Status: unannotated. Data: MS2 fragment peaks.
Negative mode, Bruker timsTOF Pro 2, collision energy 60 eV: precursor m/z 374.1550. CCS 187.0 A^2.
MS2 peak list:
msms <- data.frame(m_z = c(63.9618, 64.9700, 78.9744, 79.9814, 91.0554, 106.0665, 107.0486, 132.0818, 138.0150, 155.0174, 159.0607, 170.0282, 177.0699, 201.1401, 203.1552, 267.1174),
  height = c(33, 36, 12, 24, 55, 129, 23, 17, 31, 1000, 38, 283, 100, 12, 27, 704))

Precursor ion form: [M-H]-
Which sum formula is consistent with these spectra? C19H25N3O3S
Enter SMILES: Cc1ccc(S(=O)(=O)NCC2CCCN(Cc3ncccc3O)C2)cc1
Proposed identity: N-({1-[(3-hydroxypyridin-2-yl)methyl]piperidin-3-yl}methyl)-4-methylbenzene-1-sulfonamide
